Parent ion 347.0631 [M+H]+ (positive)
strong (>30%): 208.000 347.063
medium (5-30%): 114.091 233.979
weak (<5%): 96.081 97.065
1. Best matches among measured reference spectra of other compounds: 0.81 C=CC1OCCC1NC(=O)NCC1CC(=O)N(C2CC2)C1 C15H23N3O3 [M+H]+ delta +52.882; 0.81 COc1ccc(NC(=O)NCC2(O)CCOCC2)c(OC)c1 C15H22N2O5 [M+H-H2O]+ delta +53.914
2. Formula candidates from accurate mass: C15H14N4O2S2 (0.0 ppm), C14H14Cl2F2N4 (-1.5 ppm), C12H12F2N4O4S (+3.2 ppm), C19H13ClF2O2 (-4.0 ppm); 66 CHNOPSFCl formulas within 5 ppm
3. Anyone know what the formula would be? C15H14N4O2S2
4. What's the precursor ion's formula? C15H15N4O2S2+
5. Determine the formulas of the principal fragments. 233.979 C9H4N3OS2+, 208.000 C8H6N3S2+, 114.091 C6H12NO+
6. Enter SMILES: C=CC1OCCC1NC(=O)Nc1nc2ccc3scnc3c2s1
7. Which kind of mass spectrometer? Orbitrap ID-X
8. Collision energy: NCE 15
